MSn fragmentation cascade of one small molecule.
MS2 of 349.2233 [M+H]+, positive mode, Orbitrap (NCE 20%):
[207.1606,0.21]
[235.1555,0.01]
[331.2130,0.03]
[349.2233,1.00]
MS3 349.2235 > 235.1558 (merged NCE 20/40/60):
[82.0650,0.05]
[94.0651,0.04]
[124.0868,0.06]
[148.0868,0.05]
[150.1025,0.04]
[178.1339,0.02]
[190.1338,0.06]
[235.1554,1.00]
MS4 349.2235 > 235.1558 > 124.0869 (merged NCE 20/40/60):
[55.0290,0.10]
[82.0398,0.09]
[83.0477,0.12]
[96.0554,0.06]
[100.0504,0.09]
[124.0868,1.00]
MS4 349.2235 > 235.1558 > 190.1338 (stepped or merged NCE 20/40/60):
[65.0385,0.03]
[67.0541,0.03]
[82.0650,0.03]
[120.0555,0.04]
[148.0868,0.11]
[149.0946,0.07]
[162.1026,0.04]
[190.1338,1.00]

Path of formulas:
C18H29N4O3+ -(C6H10O2)-> C12H19N4O+ -(C6H9NO)-> C6H10N3+
C18H29N4O3+ -(C6H10O2)-> C12H19N4O+ -(CH3NO)-> C11H16N3+
Q: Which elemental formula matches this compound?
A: C18H28N4O3
Q: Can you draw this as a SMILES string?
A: O=C(C(O)C1CCOCC1)N1CCC(c2nnc3n2CCCC3)CC1
